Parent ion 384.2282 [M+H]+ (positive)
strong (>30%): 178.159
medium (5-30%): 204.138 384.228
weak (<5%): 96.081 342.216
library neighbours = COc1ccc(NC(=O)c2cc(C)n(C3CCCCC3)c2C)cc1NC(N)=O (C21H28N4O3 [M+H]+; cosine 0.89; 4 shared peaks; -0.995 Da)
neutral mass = 383.2209
formula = C22H29N3O3
fragments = 204.138 C13H18NO+; 178.159 C12H20N+
groups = amide; methoxy; benzene ring
name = 1-cyclohexyl-N-(4-acetamido-3-methoxyphenyl)-2,5-dimethyl-1H-pyrrole-3-carboxamide
smiles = COc1cc(NC(=O)c2cc(C)n(C3CCCCC3)c2C)ccc1NC(C)=O
instrument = Orbitrap ID-X
collision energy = 20% (normalized)
